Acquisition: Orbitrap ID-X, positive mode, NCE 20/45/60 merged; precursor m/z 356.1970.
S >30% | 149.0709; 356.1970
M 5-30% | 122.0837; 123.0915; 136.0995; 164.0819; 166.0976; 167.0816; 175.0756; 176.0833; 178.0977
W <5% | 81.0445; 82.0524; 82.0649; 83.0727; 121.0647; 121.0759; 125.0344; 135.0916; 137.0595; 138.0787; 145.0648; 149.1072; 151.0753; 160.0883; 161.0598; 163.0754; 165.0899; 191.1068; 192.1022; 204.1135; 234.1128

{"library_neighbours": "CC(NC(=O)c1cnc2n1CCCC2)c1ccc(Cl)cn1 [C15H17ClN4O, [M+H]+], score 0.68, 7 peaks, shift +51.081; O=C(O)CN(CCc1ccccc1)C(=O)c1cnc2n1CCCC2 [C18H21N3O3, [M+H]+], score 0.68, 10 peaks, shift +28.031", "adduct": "[M+H]+", "formula": "C20H25N3O3", "precursor_ion": "C20H26N3O3+", "fragments": "178.0977 C9H12N3O+, 176.0833 C11H12O2+, 175.0756 C11H11O2+, 166.0976 C8H12N3O+, 164.0819 C8H10N3O+, 149.0709 C8H9N2O+, 123.0915 C7H11N2+, 122.0837 C7H10N2+", "smiles": "COc1ccc(C2CCCN2C(=O)c2cnc3n2CCCC3)c(OC)c1"}
